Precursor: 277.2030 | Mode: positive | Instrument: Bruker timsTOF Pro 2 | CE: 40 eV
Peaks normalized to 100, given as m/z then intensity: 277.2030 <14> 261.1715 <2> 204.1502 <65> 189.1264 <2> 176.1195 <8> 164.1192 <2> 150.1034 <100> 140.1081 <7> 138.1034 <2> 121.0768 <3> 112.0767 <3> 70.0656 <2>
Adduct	[M+H]+
Formula	C15H24N4O
Smiles	C(C)(=O)N(C)C1CCN(c2ccnc(C(C)C)n2)CC1
